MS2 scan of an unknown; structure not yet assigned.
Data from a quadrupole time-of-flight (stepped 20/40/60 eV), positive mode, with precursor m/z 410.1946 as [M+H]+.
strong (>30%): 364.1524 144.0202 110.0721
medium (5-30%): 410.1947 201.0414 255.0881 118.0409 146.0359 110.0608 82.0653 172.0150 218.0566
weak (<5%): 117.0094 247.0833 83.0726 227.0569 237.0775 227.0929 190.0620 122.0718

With [M+H]+ as the ion type, we get M = 410.1946 - 1.0073 = 409.1873.
Formula: C20H23N7O3, +2.7 ppm, RDBE 13 (one of 97 candidates at 10 ppm).
Breaking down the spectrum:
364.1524 C18H18N7O2+, loss of ethanol (C2H6O)
255.0881 C13H11N4O2+, loss of C7H13N3O
201.0414 C9H5N4O2+, loss of C11H19N3O
144.0202 C7H2N3O+, loss of C13H22N4O2
110.0721 C5H8N3+, loss of C15H16N4O3
Cleavage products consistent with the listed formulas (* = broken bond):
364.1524 *C(=O)c1cnn2c(C(=O)N3CCC(N(C)c4cccnn4)CC3)ccnc12
255.0881 *C(=O)c1cnn2c(C(=O)N3CCC(*)CC3)ccnc12
110.0721 *N(C)c1cccnn1
Candidate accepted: C1CC(N(C)c2cccnn2)CCN1C(=O)c1ccnc2c(C(=O)OCC)cnn12, C20H23N7O3.
